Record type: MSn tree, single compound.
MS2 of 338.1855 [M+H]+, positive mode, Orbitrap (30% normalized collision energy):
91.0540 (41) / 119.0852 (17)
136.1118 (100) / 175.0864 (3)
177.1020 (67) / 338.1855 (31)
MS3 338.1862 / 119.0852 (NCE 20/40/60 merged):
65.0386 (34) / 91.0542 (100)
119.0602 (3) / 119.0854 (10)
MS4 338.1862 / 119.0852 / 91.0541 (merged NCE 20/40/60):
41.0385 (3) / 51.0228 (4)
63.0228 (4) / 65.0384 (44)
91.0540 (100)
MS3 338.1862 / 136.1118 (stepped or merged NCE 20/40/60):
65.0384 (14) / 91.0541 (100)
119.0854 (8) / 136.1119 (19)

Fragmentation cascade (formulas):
C20H24N3O2+, minus C11H13N3O2 gives C9H11+, minus C2H4 gives C7H7+
C20H24N3O2+, minus C11H10N2O2 gives C9H14N+
- What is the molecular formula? C20H23N3O2
- Please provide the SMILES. CCN1C(=O)Cc2cc(NC(=O)NCCCc3ccccc3)ccc21
